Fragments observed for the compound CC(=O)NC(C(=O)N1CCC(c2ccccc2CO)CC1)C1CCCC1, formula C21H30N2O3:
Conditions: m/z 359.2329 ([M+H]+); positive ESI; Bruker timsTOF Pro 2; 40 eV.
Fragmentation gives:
81.0703 8
98.0968 78
105.0710 2
131.0853 2
140.1074 46
174.1282 100
192.1386 45
Collision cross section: 193.3
